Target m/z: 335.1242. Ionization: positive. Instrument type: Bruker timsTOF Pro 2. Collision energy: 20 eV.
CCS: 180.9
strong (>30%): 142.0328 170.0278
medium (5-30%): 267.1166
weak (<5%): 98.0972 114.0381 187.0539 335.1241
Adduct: [M+H]+
Neutral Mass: 334.1163
Precursor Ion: C14H21F2N2O3S+
Formula: C14H20F2N2O3S
Groups: amide; thiazole
Smiles: Cc1sc(=O)n(CC(=O)NC2CCC(OC(F)F)CC2)c1C
